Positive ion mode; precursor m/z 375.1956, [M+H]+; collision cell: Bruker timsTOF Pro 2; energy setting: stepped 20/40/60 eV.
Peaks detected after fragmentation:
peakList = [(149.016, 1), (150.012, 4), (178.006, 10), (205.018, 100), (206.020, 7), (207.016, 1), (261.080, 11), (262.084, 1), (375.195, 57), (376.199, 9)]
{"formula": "C20H27ClN4O", "smiles": "CC(C)(C)n1cc(C(=O)NCC2CCCNC2)c(-c2ccccc2Cl)n1"}
